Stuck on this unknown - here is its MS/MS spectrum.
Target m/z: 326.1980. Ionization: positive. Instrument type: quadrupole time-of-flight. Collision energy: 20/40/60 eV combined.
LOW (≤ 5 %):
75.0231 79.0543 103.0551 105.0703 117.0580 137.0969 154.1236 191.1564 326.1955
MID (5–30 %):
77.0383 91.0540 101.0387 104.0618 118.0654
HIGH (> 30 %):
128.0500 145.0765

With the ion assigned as [M+H]+, the free molecule has mass 326.1980 - 1.0073 = 325.1907.
Note: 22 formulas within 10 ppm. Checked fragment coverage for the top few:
C18H23N5O +1.4 ppm, 100%
C15H24FN5O2 -2.1 ppm, 69%
C16H28N3O2P -3.7 ppm, 69%
C15H27N5OS -8.9 ppm, 69%
C18H28FNOS +9.7 ppm, 28%
Top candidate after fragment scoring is C18H23N5O at +1.4 ppm with RDBE 10.
Assigned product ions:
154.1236 C9H16NO+, loss of C9H8N4
137.0969 C9H13O+, loss of C9H11N5
118.0654 C8H8N+, loss of C10H16N4O
105.0703 C8H9+, loss of C10H15N5O
104.0618 C8H8+, loss of C10H16N5O
103.0551 C8H7+, loss of C10H17N5O
101.0387 C8H5+, loss of C10H19N5O
91.0540 C7H7+, loss of C11H17N5O; benzyl/tropylium
77.0383 C6H5+, loss of C12H19N5O; phenyl
Annotated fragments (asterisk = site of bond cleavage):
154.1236 *NC1C2CCOC2C12CCC2
137.0969 *C1C2CCOC2C12CCC2
118.0654 *NC(C)c1ccc(*)cc1
105.0703 *c1ccc(C(*)C)cc1
The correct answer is N-{1-[4-(1H-1,2,3,4-tetrazol-1-yl)phenyl]ethyl}-4-oxaspiro[bicyclo[3.2.0]heptane-6,1'-cyclobutan]-7-amine, C18H23N5O, SMILES CC(NC1C2CCOC2C12CCC2)c1ccc(-n2cnnn2)cc1.
